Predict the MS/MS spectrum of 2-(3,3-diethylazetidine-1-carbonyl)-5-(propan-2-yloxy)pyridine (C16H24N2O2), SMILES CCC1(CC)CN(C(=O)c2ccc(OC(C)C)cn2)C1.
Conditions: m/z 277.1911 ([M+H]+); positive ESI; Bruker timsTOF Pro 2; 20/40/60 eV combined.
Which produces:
| m/z | rel. int. | ion |
|---|---|---|
| 94.0296 | 79 | C5H4NO+ |
| 112.0403 | 5 |  |
| 114.1285 | 4 | C7H16N+ |
| 122.0247 | 47 | C6H4NO2+ |
| 151.0514 | 13 | C7H7N2O2+ |
| 164.0719 | 4 | C9H10NO2+ |
| 235.1448 | 100 | C13H19N2O2+ |
| 277.1915 | 81 | C16H25N2O2+ |
